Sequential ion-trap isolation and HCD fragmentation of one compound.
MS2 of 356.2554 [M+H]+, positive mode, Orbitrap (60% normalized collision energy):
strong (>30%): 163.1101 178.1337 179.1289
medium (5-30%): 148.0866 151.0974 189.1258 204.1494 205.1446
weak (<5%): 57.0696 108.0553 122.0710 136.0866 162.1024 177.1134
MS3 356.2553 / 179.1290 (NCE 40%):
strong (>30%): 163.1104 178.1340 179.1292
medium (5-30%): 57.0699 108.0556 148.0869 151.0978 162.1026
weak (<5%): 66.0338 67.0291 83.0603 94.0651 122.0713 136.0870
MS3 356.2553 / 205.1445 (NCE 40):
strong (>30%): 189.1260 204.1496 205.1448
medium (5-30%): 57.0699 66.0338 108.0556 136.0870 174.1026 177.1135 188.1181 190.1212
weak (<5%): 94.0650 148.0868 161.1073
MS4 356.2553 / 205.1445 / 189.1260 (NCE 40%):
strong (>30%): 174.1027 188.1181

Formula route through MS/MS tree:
C19H30N7+, minus C10H15N3 gives C9H15N4+
C19H30N7+, minus C8H13N3 gives C11H17N4+, minus H2N gives C11H15N3+
{"formula": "C19H29N7", "smiles": "CCNc1cc(C)nc(N2CCN(c3ccc(C(C)(C)C)nn3)CC2)n1"}
